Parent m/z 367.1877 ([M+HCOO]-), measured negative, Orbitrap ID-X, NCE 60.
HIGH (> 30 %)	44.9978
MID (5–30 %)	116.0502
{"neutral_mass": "322.1893", "formula": "C17H26N2O4", "smiles": "COCC(O)CN(CCO)CC(O)Cn1ccc2ccccc21", "name": "1-[(2-HYDROXY-3-METHOXYPROPYL)(2-HYDROXYETHYL)AMINO]-3-(1H-INDOL-1-YL)PROPAN-2-OL"}
